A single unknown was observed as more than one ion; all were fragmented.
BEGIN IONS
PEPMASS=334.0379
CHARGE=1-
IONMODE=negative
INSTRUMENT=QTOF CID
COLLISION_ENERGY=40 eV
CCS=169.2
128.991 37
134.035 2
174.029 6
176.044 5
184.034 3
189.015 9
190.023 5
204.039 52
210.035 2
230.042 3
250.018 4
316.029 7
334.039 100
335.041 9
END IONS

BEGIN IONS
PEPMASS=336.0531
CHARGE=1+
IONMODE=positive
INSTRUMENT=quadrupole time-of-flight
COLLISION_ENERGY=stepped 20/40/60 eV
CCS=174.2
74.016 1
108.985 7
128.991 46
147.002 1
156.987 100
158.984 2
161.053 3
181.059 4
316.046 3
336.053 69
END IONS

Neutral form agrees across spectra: 335.0452 from 334.0379 as [M-H]-, 335.0458 from 336.0531 as [M+H]+.
1. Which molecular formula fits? C13H10ClF4N3O
2. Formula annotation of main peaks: from the [M+H]+ precursor, 156.987 C7H3ClFO+, 128.991 C6H3ClF+
3. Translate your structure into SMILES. Cc1c(C(F)(F)F)nn(C)c1NC(=O)c1ccc(F)c(Cl)c1
